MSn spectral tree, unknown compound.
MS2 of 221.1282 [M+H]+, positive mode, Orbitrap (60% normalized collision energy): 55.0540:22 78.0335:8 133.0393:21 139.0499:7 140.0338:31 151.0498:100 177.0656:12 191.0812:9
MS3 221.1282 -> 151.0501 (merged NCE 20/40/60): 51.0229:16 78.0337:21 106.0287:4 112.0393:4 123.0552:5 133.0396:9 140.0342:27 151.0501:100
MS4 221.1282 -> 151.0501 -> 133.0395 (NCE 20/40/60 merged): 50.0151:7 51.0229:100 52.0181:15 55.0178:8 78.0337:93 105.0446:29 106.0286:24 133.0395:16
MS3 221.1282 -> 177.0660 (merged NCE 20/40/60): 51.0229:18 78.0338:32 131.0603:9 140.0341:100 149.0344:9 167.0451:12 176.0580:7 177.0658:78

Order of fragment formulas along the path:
C12H17N2O2+ -(C5H10)-> C7H7N2O2+ -(H2O)-> C7H5N2O+
C12H17N2O2+ -(C3H8)-> C9H9N2O2+
{"formula": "C12H16N2O2", "smiles": "CC1CCN(c2ccc(C(=O)O)cn2)CC1", "name": "6-(4-methylpiperidin-1-yl)pyridine-3-carboxylic acid"}
